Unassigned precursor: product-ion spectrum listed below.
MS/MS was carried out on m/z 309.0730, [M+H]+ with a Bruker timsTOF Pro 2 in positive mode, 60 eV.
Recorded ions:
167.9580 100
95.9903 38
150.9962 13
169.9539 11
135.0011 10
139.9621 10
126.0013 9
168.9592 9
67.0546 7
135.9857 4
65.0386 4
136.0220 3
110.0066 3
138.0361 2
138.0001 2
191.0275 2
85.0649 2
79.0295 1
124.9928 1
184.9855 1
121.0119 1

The [M+H]+ assignment implies a neutral mass of 309.0730 - 1.0073 = 308.0657 Da.
Candidates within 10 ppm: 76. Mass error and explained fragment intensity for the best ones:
C14H16N2O2S2 +1.3 ppm, 91%
C7H13F4N4O3P -1.4 ppm, 82%
C10H12F3N4O2P +2.4 ppm, 81%
C11H17FN2O3S2 -2.4 ppm, 79%
C9H17ClN6S2 +4.1 ppm, 86%
Record: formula C14H16N2O2S2; mass accuracy +1.3 ppm; RDBE 8; chosen by fragment support.
Major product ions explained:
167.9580 C6H2NOS2+, loss of C8H15NO
150.9962 C6H3N2OS+, loss of C8H14OS
135.9857 C6H2NOS+, loss of C8H15NOS
135.0011 C6H3N2S+, loss of C8H14O2S
67.0546 C5H7+, loss of C9H10N2O2S2
65.0386 C5H5+, loss of C9H12N2O2S2
The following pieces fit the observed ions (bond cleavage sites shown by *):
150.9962 *c1nc2ccsc2c(=O)n1*
Annotation: C=CCn1c(SC2CCOCC2)nc2ccsc2c1=O, C14H16N2O2S2
